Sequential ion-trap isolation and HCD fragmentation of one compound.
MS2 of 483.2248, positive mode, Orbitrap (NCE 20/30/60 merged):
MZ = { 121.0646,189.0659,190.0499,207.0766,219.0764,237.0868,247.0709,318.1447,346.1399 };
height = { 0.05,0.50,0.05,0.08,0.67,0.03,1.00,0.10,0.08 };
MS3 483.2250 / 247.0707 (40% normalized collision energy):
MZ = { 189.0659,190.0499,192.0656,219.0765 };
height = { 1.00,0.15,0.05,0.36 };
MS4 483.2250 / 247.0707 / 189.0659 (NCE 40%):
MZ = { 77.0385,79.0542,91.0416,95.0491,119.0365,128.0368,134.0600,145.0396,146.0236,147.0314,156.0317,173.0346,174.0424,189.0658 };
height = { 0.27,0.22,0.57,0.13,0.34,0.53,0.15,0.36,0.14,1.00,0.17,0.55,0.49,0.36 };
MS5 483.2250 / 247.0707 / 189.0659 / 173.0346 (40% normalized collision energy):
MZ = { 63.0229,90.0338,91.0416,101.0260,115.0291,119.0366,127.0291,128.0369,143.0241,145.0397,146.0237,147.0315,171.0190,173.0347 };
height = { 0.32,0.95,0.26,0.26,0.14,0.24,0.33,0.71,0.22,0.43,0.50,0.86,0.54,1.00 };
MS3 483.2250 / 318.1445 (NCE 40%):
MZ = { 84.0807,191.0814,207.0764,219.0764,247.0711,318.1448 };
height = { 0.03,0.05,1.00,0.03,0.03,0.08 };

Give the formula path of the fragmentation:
C25H31N4O6+, minus C13H20N2O2 gives C12H11N2O4+, minus C2H2O2 gives C10H9N2O2+, minus CH4 gives C9H5N2O2+
C25H31N4O6+, minus C9H11NO2 gives C16H20N3O4+
- Precursor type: [M+H]+
- MolecularFormula: C25H30N4O6
- Chemotaxonomic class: Carboxylic acids and derivatives / Amino acids, peptides, and analogues
- Inferred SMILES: c1cc(O)ccc1CCNC(=O)C(NC(=O)Cn1cnc2cc(OC)c(OC)cc2c1=O)C(C)C
